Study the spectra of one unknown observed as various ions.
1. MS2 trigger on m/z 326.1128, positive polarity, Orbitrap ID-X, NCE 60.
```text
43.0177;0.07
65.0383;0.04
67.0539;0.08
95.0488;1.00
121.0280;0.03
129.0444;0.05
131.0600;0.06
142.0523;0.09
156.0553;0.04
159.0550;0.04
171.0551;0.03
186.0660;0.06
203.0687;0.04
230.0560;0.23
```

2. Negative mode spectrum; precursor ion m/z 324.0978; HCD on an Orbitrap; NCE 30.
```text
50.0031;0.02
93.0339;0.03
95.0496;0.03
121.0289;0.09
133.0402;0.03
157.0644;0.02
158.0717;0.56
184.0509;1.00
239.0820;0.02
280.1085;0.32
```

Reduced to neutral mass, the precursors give 325.1055 from 326.1128 as [M+H]+, 325.1051 from 324.0978 as [M-H]-.
Q: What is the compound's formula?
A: C17H15N3O4
Q: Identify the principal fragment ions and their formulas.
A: from the [M-H]- precursor, 280.1085 C16H14N3O2-, 184.0509 C10H6N3O-, 158.0717 C9H8N3-, 121.0289 C7H5O2-, 95.0496 C6H7O-
Q: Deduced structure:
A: Cc1ccc(CC(=O)Nc2cccc(-n3ccc(C(=O)O)n3)c2)o1
